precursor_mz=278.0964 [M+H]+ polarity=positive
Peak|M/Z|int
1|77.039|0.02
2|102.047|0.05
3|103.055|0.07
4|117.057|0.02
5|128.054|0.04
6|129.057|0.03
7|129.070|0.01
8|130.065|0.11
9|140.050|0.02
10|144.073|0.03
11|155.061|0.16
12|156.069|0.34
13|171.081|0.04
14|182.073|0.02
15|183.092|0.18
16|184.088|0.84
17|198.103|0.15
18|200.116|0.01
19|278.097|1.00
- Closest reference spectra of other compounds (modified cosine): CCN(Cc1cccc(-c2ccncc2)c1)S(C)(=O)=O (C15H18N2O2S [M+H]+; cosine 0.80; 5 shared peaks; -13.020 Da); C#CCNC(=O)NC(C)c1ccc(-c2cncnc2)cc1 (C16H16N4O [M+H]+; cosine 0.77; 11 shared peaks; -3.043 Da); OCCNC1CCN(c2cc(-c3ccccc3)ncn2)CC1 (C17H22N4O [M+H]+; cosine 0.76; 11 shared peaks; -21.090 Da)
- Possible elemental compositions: C13H15N3O2S (+2.3 ppm), C10H13F6NO (-3.6 ppm), C7H17F2N3O4S (-6.0 ppm), C9H15N3O7 (-6.8 ppm), C15H16ClNO2 (+7.8 ppm); 31 CHNOPSFCl formulas within 10 ppm
- Which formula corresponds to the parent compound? C13H15N3O2S
- Neutral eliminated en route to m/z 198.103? CH4O2S
- Inferred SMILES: c1cc(C(C)NS(C)(=O)=O)ccc1-c1cncnc1
- Which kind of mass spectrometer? Bruker timsTOF Pro 2
- Energy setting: stepped 20/40/60 eV
- CCS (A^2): 172.6
